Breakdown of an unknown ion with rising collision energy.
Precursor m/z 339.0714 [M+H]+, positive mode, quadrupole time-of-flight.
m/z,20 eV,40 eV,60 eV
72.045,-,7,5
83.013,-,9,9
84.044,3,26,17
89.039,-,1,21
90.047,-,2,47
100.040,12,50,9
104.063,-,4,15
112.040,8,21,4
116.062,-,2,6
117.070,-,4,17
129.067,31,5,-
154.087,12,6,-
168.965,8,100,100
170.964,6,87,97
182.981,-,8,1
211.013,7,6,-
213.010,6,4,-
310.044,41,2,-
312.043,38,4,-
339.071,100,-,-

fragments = 310.044 C14H17BrNO2+; 154.087 C8H12NO2+; 129.067 C5H9N2O2+; 117.070 C9H9+; 112.040 C5H6NO2+; 100.040 C4H6NO2+; 84.044 C4H6NO+
formula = C15H19BrN2O2
smiles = N1CC(C(=O)NCC(C)(C)c2cccc(Br)c2)CC1=O
